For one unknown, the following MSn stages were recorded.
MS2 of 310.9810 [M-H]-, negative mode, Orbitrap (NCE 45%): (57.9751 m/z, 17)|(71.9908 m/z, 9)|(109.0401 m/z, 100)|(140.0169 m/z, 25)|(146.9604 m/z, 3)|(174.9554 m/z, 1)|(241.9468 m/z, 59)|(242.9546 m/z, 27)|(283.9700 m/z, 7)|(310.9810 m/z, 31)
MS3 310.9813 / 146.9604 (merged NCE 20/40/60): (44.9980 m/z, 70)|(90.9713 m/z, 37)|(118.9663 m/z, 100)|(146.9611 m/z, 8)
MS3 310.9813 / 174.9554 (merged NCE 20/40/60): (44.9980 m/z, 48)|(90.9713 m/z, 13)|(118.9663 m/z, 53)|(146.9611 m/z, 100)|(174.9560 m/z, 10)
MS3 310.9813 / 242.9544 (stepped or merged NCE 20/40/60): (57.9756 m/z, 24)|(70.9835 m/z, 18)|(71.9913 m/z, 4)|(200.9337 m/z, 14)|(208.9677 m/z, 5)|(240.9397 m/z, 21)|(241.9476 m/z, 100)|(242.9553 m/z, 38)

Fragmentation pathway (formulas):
C13H9Cl2N2OS-, minus C4H4O gives C9H5Cl2N2S-
{"formula": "C13H10Cl2N2OS", "smiles": "Clc1cc(-c2csc(NC(=O)C3CC3)n2)ccc1Cl"}
